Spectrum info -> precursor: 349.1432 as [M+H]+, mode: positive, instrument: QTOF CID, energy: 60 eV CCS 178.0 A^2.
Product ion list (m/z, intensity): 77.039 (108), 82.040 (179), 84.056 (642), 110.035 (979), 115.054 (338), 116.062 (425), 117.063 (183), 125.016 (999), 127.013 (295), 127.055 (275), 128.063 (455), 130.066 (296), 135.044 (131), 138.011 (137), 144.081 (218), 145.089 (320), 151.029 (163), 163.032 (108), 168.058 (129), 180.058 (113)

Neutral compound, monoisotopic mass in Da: 348.1353
Signature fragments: 125.016 = chlorobenzyl
What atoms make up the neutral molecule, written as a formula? C17H21ClN4O2
Which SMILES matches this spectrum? CC(C)n1nccc1NC(=O)NC1CCOC1c1ccc(Cl)cc1
